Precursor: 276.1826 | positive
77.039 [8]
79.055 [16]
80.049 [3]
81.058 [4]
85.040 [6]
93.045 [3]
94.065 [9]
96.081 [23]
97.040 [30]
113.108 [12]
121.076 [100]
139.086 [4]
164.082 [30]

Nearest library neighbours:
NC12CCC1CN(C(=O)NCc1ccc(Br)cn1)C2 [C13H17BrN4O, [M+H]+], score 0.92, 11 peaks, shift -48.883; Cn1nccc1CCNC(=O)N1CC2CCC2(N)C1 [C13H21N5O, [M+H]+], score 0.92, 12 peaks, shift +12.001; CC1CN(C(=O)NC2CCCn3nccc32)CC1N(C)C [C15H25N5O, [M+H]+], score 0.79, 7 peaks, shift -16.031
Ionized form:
[M+H]+
Molecular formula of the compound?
C14H21N5O
Precursor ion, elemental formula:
C14H22N5O+
Determine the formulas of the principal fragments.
164.082 C8H10N3O+, 121.076 C7H9N2+, 97.040 C4H5N2O+, 96.081 C6H10N+, 79.055 C6H7+
What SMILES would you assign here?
Cc1cnc(CCNC(=O)N2CC3CCC3(N)C2)cn1
Which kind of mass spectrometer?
Bruker timsTOF Pro 2
CE:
40 eV
Collision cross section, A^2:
168.7
